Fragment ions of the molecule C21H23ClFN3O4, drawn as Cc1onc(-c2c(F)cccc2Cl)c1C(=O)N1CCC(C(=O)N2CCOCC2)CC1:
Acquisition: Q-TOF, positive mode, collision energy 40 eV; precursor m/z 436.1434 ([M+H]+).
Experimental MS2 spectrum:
DOMINANT [over 30%]: [195.9969 [C9H4ClFNO+]]
INTERMEDIATE [5 to 30%]: [88.0760 [C4H10NO+] 238.0064 [C11H6ClFNO2+]]
MINOR [up to 5%]: [112.0765 [C6H10NO+] 168.0017 [C8H4ClFN+] 321.0801 [C16H15ClFN2O2+]]
CCS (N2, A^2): 197.2
